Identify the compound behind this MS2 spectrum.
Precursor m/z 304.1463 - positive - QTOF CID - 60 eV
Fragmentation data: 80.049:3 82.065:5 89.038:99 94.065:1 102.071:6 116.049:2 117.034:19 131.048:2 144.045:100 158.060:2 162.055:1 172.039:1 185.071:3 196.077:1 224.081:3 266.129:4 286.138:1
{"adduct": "[M+H]+", "formula": "C16H18FN3O2", "name": "3-[(2S,4S)-4-fluoro-2-[(methylamino)methyl]pyrrolidine-1-carbonyl]-1,2-dihydroisoquinolin-1-one", "smiles": "N(C)CC1CC(F)CN1C(=O)c1cc2ccccc2c(=O)[nH]1"}
